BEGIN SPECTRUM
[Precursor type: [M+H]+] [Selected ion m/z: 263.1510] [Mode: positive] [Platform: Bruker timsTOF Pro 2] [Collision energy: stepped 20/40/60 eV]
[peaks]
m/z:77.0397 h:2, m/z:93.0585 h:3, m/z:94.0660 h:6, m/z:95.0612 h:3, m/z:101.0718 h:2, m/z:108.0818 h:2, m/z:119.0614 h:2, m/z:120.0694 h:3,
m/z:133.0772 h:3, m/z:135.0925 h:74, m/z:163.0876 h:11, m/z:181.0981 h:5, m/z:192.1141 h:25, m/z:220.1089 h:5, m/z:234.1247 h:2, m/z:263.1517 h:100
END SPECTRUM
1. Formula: C13H18N4O2
2. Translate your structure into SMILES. CN1CN(C(=O)C2CCc3cnn(C)c3C2)CC1=O
